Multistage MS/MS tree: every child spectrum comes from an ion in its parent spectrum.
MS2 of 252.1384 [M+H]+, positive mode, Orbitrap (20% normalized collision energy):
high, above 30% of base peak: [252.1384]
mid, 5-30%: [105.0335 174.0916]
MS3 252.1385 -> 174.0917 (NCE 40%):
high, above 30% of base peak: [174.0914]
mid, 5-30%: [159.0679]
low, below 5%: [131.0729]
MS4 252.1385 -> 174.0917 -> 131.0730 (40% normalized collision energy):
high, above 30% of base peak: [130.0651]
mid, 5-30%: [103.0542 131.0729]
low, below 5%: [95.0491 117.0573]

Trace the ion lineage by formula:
C17H18NO+ -(C6H6)-> C11H12NO+ -(C2H3O)-> C9H9N+
{"formula": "C17H17NO", "smiles": "Cc1ccc(C)c(NC=CC(=O)c2ccccc2)c1"}
